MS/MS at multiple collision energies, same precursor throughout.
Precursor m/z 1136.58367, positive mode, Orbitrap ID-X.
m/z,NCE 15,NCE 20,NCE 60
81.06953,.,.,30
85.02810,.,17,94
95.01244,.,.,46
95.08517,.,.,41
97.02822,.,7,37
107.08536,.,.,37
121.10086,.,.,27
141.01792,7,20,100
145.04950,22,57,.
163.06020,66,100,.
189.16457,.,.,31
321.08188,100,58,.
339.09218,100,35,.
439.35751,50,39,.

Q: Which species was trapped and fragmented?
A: [M+NH4]+
Q: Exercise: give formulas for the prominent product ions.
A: 163.06020 C6H11O5+, 145.04950 C6H9O4+, 141.01792 C6H5O4+, 97.02822 C5H5O2+, 95.01244 C5H3O2+, 85.02810 C4H5O2+, 81.06953 C6H9+
Q: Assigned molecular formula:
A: C54H86O24
Q: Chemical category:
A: Terpene glycosides
Q: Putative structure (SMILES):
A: CC1(C)CCC2(C(=O)OC3OC(CO)C(O)C(O)C3O)CCC3(C)C(=CCC4C5(C)CCC(OC6OC(C(=O)O)C(OC7OC(CO)C(O)C(O)C7O)C(OC7OC(CO)C(O)C(O)C7O)C6O)C(C)(C)C5CCC43C)C2C1
